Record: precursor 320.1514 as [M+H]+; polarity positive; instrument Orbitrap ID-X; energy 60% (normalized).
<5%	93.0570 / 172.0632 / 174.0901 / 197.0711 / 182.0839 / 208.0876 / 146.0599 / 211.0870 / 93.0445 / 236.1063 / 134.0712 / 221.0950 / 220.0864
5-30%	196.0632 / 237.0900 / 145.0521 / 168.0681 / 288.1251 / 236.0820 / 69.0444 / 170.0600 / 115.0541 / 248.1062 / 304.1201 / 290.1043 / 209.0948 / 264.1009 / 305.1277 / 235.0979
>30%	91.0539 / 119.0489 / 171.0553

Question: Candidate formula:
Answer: C18H17N5O
Question: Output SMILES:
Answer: COc1ccccc1-c1c(C)nn2c(-n3ccnc3)cc(C)nc12
